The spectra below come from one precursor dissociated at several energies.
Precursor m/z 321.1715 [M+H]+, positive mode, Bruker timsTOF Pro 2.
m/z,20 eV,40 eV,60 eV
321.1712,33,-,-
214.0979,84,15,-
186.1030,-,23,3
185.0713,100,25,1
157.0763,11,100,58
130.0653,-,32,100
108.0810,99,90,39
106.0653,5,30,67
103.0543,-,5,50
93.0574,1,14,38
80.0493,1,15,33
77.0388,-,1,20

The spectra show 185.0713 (C11H9N2O+) as the strongest signal at low energy, with 130.0653 (C9H8N+) taking its place at high energy.
1. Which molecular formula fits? C19H20N4O
2. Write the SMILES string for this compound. CC(c1cccnc1)N(C)Cc1ccc(Oc2cnccn2)cc1
3. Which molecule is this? methyl({[4-(pyrazin-2-yloxy)phenyl]methyl})[1-(pyridin-3-yl)ethyl]amine
